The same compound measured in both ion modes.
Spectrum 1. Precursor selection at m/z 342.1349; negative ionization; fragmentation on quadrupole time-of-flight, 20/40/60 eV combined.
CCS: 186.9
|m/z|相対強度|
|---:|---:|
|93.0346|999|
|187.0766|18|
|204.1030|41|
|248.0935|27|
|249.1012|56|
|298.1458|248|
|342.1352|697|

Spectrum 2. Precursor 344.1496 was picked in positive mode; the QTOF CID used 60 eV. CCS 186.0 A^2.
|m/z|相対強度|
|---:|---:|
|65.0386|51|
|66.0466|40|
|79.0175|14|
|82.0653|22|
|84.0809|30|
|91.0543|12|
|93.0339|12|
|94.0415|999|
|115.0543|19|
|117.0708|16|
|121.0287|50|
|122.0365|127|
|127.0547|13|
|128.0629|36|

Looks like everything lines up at 343.1422 from 342.1349 as [M-H]-; 343.1423 from 344.1496 as [M+H]+ neutral.
Formula	C19H21NO5
Fragments	from the [M-H]- precursor, 298.1458 C18H20NO3-; 249.1012 C13H15NO4-; 204.1030 C12H14NO2-; 93.0346 C6H5O-
Smiles	Cc1oc(C(=O)N2CCC(C)(C(=O)O)C2)cc1COc1ccccc1
Name	3-methyl-1-[5-methyl-4-(phenoxymethyl)furan-2-carbonyl]pyrrolidine-3-carboxylic acid
